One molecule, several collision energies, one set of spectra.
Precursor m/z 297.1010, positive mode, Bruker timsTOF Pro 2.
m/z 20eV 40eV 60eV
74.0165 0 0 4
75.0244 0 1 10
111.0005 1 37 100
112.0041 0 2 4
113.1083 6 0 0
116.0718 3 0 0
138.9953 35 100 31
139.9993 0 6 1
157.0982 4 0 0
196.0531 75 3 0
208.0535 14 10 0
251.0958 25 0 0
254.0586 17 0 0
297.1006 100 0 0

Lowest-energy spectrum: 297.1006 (C14H18ClN2O3+) on top. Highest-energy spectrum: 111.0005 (C6H4Cl+) on top.
Adduct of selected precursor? [M+H]+. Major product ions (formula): 254.0586 C12H13ClNO3+, 251.0958 C13H16ClN2O+, 208.0535 C11H11ClNO+, 196.0531 C10H11ClNO+, 138.9953 C7H4ClO+, 111.0005 C6H4Cl+. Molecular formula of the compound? C14H17ClN2O3. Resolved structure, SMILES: O=C(O)CN1CCCN(C(=O)c2cccc(Cl)c2)CC1.
